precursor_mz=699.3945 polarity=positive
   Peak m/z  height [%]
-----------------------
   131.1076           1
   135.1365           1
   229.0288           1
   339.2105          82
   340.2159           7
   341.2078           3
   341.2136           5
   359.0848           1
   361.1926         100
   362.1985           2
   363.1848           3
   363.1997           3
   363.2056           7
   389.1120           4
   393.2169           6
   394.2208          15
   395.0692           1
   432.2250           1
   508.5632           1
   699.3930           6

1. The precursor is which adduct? [2M+Na]+
2. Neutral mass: 338.2028
3. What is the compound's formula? C18H30N2O2S
4. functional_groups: urea; thiophene
5. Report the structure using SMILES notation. Cc1ccc(CC(C)NC(=O)NC2CCOC(C(C)(C)C)C2)s1
6. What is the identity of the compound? 1-(2-tert-butyloxan-4-yl)-3-[1-(5-methylthiophen-2-yl)propan-2-yl]urea
7. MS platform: Bruker timsTOF Pro 2
8. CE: 20 eV
9. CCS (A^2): 259.6
